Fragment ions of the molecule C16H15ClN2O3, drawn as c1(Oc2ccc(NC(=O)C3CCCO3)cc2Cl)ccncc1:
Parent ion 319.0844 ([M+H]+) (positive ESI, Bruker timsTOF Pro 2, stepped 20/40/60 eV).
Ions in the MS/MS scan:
[319.0849,100] = C16H16ClN2O3+;[291.0901,53] = C15H16ClN2O2+;[79.0418,25] = C5H5N+;[245.0479,17] = C13H10ClN2O+;[247.0274,9] = C12H8ClN2O2+;[221.0478,9] = C11H10ClN2O+
Collision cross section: 183.1
